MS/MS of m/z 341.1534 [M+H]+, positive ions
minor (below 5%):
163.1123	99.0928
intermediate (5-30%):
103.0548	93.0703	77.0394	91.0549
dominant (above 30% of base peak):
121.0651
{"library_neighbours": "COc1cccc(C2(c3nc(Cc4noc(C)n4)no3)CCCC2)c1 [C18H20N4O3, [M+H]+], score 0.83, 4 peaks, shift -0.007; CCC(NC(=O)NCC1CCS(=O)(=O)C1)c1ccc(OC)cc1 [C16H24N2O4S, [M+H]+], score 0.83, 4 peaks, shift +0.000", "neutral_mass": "340.1457", "formula": "C16H24N2O4S", "smiles": "c1(OC(C)C)ccc(CCNC(=O)C2CCN(C)S2(=O)=O)cc1", "instrument": "Bruker timsTOF Pro 2", "collision_energy": "40 eV", "ccs": "181.7"}
